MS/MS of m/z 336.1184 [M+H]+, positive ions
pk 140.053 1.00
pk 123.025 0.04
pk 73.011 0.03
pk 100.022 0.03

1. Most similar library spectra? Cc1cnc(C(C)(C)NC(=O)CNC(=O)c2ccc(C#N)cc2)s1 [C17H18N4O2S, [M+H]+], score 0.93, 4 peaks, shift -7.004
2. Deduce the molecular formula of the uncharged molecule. C16H18FN3O2S
3. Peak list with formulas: 140.053 C7H10NS+; 123.025 C7H4FO+
4. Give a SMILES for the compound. s1c(C)cnc1C(C)(C)NC(=O)CNC(=O)c1cccc(F)c1
5. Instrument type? Bruker timsTOF Pro 2
6. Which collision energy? 40 eV
7. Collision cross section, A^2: 175.3
